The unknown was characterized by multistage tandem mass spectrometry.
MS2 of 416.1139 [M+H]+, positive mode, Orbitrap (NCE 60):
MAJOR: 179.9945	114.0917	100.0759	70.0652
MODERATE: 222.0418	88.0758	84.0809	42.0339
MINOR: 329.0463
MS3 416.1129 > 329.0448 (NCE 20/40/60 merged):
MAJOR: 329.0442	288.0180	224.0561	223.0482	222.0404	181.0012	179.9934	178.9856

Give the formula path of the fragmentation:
C17H26N3O3S3+ -(C4H9NO)-> C13H17N2O2S3+
Formula	C17H25N3O3S3
Name	4-[4-(2-METHYLPROPYL)-1,3-THIAZOL-2-YL]-N-[2-(MORPHOLIN-4-YL)ETHYL]THIOPHENE-2-SULFONAMIDE
Smiles	CC(C)Cc1csc(-c2csc(S(=O)(=O)NCCN3CCOCC3)c2)n1
